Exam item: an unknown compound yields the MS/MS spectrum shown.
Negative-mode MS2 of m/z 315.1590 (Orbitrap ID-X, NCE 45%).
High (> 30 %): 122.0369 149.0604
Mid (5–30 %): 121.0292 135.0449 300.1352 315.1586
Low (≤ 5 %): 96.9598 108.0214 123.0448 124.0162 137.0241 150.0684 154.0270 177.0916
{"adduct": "[M-H]-", "formula": "C19H24O4", "smiles": "COc1cc(CC(C)C(C)Cc2ccc(O)c(O)c2)ccc1O"}
